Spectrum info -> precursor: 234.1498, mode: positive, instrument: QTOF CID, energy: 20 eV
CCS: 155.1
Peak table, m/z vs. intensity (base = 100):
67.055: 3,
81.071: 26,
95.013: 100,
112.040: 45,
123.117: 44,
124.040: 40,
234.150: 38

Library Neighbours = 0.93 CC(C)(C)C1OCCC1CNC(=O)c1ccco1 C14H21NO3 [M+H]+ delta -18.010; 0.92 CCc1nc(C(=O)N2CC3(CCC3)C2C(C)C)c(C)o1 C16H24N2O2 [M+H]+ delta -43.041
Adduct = [M+H-H2O]+
Formula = C14H21NO3
Fragments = 124.040 C6H6NO2+, 123.117 C9H15+, 112.040 C5H6NO2+, 95.013 C5H3O2+, 81.071 C6H9+
Smiles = c1(C(=O)NCC(C)(O)C2CCCCC2)ccoc1
